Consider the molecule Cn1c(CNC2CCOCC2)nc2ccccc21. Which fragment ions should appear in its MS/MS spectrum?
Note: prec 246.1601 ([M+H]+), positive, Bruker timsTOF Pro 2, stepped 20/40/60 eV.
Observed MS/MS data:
WEAK (≤ 5 %)	70.0660, 77.0393, 103.0423, 114.0921, 117.0579, 128.0499
MEDIUM (5–30 %)	92.0502, 246.1606
STRONG (> 30 %)	133.0766, 145.0766
Ion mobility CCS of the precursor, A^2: 159.0
